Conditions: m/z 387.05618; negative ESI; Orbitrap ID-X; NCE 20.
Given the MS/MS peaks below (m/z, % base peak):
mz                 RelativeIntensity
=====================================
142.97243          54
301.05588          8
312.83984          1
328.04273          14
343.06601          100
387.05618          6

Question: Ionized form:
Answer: [M-H]-
Question: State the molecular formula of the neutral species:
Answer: C19H17ClN2O3S
Question: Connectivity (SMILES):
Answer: CC(=O)Nc1cccc2c1c(Sc1ccc(Cl)cc1)c(C)n2CC(=O)O
